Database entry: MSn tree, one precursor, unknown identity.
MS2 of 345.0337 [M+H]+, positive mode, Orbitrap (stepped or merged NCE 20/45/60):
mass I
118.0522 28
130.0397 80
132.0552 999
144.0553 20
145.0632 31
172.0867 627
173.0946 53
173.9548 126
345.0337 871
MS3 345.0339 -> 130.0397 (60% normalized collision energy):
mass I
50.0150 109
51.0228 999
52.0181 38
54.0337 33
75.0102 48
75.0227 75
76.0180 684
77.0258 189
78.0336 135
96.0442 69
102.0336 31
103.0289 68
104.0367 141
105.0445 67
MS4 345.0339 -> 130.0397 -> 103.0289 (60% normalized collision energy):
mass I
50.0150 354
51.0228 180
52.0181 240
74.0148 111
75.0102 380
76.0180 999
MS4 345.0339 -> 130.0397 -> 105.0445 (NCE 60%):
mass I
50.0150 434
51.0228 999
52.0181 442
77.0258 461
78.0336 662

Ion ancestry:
C15H14BrN4O+ -(C8H10BrNO)-> C7H4N3+ -(CHN)-> C6H3N2+
FORMULA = C15H13BrN4O
SMILES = N#Cc1cc(N2CCC(Oc3ccncc3Br)C2)ccn1
NAME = 4-{3-[(3-bromopyridin-4-yl)oxy]pyrrolidin-1-yl}pyridine-2-carbonitrile
